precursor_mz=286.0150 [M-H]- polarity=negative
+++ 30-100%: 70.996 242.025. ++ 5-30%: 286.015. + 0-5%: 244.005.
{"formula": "C12H8F3NO2S", "fragments": "242.025 C11H7F3NS-", "smiles": "O=C(O)Cc1csc(-c2cccc(C(F)(F)F)c2)n1", "instrument": "Orbitrap ID-X", "collision_energy": "NCE 15%"}
